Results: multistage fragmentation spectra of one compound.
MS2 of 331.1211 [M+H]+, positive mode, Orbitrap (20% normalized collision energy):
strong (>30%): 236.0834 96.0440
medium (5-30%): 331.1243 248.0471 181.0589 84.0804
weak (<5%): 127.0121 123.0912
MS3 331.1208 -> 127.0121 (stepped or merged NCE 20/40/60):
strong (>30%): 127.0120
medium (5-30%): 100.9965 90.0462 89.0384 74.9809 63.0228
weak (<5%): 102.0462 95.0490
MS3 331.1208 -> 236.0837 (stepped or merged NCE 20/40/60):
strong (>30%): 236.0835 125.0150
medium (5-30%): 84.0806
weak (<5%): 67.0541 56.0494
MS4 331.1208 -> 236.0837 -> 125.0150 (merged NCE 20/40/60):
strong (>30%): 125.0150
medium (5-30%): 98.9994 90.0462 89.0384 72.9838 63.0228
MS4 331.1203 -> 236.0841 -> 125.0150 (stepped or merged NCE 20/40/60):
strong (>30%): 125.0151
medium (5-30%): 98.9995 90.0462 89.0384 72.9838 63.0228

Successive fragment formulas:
C18H20ClN2O2+ -(C5H5NO)-> C13H15ClNO+ -(C6H9NO)-> C7H6Cl+
C18H20ClN2O2+ -(C5H5NO)-> C13H15ClNO+ -(C6H9NO)-> C7H6Cl+
1. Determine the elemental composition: C18H19ClN2O2
2. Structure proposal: O=C(Cc1ccc(Cl)cc1)N1CCC(Oc2ccncc2)CC1
